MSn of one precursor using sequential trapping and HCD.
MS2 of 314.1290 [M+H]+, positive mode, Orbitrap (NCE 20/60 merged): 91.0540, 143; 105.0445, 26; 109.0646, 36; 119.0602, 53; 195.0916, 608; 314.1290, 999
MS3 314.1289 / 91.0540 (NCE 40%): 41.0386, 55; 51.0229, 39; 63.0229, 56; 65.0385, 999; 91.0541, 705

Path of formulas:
C20H16N3O+, minus C13H9N3O gives C7H7+
Which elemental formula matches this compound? C20H15N3O
Best-matching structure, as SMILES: Cc1ccc(-n2c(-c3cccnc3)nc3ccccc3c2=O)cc1
